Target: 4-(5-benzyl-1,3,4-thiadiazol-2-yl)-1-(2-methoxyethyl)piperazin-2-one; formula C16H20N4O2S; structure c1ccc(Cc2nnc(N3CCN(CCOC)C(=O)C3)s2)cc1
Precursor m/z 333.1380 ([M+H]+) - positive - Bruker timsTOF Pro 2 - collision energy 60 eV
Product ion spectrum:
MZ	Relative intensity	Annotation
69.0450	2	C3H5N2+
70.0656	12	C4H8N+
71.9907	2
74.0067	2
82.0656	4	C5H8N+
86.0059	3
91.0549	100	C7H7+
95.0609	4	C5H7N2+
97.0767	6	C5H9N2+
98.0607	2	C5H8NO+
116.0504	7
117.0579	9
125.0720	29	C6H9N2O+
135.0154	2
152.0826	4
175.0332	7	C9H7N2S+
204.0594	2	C10H10N3S+
218.0748	5	C11H12N3S+
Collision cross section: 182.4
